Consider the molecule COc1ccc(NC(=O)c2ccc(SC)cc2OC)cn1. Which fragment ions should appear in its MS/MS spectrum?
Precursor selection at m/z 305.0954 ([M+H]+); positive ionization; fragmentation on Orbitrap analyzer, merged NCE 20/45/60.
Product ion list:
[305.095, 100], [181.032, 82], [124.063, 14], [151.050, 10], [138.013, 9], [167.016, 7], [109.040, 6], [290.072, 6], [166.008, 4], [126.055, 4], [261.069, 3], [151.021, 3], [289.065, 2], [136.027, 2], [273.070, 2]
